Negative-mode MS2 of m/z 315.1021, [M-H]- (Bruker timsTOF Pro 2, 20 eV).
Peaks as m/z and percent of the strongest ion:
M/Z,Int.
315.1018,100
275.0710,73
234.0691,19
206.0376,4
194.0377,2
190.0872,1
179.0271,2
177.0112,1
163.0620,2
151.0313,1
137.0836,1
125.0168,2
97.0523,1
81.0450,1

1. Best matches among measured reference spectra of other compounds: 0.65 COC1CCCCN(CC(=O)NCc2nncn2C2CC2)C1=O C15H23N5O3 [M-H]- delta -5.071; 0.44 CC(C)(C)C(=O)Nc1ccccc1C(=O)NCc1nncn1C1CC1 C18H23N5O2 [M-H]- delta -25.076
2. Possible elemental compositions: C16H17ClN4O (+0.9 ppm), C12H25ClO5S (-5.5 ppm), C13H20F4O2S (-8.3 ppm), C9H22ClN4O4P (+8.4 ppm); 63 CHNOPSFCl formulas within 10 ppm
3. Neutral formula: C16H17ClN4O
4. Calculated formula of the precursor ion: C16H16ClN4O-
5. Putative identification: rac-(1R,2R)-2-(3-chlorophenyl)-N-[(4-cyclopropyl-4H-1,2,4-triazol-3-yl)methyl]cyclopropane-1-carboxamide
6. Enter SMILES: O=C(NCc1nncn1C1CC1)C1CC1c1cccc(Cl)c1
